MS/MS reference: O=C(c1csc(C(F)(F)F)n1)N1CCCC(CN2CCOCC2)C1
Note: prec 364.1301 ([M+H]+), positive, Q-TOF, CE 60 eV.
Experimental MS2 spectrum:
70.065   3%
79.054   2%
81.070   3%
82.065   3%
100.076   22%
151.978   6%
179.973   100%
181.970   6%
CCS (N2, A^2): 176.1
